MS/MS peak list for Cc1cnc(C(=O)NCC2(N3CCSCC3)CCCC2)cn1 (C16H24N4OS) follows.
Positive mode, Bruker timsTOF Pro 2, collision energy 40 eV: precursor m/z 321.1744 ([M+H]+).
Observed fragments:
# Large (30-100%)
81.070 [C6H9+], 93.045 [C5H5N2+], 104.053 [C4H10NS+], 121.040 [C6H5N2O+], 138.067 [C6H8N3O+]
# Medium (5-30%)
76.022 [C2H6NS+], 79.055 [C6H7+]
# Small (0-5%)
77.039 [C6H5+], 111.056, 150.067 [C7H8N3O+]
Collision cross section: 176.9
